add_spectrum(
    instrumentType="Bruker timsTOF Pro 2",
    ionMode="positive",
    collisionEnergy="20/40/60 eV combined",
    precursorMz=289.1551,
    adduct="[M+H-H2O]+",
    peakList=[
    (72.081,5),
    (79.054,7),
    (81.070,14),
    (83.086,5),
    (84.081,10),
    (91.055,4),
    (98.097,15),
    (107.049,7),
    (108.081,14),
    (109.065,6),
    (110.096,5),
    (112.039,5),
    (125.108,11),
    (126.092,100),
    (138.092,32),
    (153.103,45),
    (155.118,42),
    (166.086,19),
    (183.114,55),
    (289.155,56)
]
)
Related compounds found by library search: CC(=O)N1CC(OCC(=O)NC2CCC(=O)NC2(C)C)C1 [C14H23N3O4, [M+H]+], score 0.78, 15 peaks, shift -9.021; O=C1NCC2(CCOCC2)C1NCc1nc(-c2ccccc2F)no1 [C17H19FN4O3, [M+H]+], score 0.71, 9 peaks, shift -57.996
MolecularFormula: C16H22N2O4
RDB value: 7
Elucidated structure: CC1(C)NC(=O)CCC1NC(=O)COc1ccc(CO)cc1
